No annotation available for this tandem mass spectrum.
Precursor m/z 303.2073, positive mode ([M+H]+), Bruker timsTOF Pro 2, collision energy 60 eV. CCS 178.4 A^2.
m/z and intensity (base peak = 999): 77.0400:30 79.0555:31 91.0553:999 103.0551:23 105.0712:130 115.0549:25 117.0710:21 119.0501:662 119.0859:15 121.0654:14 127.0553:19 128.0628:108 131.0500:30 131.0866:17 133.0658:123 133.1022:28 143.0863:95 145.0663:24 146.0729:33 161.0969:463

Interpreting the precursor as [M+H]+ gives M = 303.2073 - 1.0073, i.e. 302.2000 Da.
Candidate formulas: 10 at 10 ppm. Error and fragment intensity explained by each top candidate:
C11H26N8S -0.3 ppm, 42%
C18H26N2O2 +2.0 ppm, 99%
C13H27ClN6 +4.8 ppm, 47%
C11H23FN8O +7.1 ppm, 47%
In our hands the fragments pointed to C18H26N2O2: +2.0 ppm, RDBE 7.
My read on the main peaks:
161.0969 C11H13O+, loss of C7H14N2O
133.0658 C9H9O+, loss of C9H18N2O
119.0501 C8H7O+, loss of C10H20N2O
105.0712 C8H9+, loss of C10H18N2O2
91.0553 C7H7+, loss of C11H20N2O2; benzyl/tropylium
Final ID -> CC(=O)NC1CCN(Cc2ccc3c(c2)CC(C)(C)O3)CC1 | C18H26N2O2
